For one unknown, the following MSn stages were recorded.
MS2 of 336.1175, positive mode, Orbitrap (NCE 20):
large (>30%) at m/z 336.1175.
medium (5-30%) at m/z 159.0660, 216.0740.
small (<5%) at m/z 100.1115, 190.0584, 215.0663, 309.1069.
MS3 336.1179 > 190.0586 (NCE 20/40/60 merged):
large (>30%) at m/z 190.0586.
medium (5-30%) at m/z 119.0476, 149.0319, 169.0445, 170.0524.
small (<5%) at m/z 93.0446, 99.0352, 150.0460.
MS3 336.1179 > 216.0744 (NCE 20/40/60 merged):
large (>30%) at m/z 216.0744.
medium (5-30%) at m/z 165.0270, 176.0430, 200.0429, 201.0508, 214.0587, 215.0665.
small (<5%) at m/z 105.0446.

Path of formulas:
C14H13F3N7+ -(C7H6N4)-> C7H7F3N3+
C14H13F3N7+ -(C5H4N4)-> C9H9F3N3+
Precursor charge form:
[M+H]+
MolecularFormula:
C14H12F3N7
Inferred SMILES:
CN(c1nccc(C(F)(F)F)n1)C1CN(c2nccnc2C#N)C1
